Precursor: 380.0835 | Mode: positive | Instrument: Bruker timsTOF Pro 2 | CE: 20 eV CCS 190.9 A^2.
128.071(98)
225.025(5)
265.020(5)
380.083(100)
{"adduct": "[M+H]+", "candidate_formulas": "C17H18ClN3O3S (+1.3 ppm), C19H16ClF2NO3 (-6.5 ppm), C16H15F2N5S2 (+6.7 ppm), C11H17N5O8S (-9.4 ppm), C12H16Cl2FN7O2 (+9.4 ppm); 152 CHNOPSFCl formulas within 10 ppm", "formula": "C17H18ClN3O3S", "smiles": "O=C(O)C1CCN(CC(=O)Nc2nc(-c3ccc(Cl)cc3)c(C)s2)C1"}
